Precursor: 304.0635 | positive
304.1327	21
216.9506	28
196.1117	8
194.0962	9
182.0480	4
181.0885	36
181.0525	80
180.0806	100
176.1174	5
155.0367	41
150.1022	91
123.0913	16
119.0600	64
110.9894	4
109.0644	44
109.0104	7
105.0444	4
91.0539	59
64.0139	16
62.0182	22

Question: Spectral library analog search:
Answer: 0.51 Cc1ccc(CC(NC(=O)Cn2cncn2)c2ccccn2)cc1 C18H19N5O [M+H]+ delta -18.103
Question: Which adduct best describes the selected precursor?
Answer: [M+H]+
Question: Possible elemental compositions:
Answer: C15H13NO4S (-1.0 ppm), C16H6FN5O (+1.9 ppm), C6H12F3N7S2 (+4.8 ppm); 27 CHNOPSFCl formulas within 5 ppm
Question: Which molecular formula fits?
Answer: C15H13NO4S
Question: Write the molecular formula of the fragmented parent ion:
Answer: C15H14NO4S+
Question: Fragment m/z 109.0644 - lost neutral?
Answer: C8H5NO3S
Question: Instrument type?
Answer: Orbitrap ID-X
Question: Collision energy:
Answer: NCE 45%
